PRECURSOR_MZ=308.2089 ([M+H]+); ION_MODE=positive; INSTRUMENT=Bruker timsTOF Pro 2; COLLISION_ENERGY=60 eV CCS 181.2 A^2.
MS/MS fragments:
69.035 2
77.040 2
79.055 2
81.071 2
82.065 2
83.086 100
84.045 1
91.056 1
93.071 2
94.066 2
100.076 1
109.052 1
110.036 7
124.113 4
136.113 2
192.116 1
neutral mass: 307.2008
precursor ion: C15H26N5O2+
fragments: 110.036 C4H4N3O+, 83.086 C6H11+
formula: C15H25N5O2
rdbe: 6
groups: amide
smiles: CNC(=O)CC(C)NC(=O)c1nnn(CC2CCCC2)c1C
